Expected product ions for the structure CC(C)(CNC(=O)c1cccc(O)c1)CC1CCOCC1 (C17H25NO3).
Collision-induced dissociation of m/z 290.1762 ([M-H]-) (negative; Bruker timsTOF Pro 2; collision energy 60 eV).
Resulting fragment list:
92.027 19
93.035 34
118.030 7
146.024 8
148.041 100
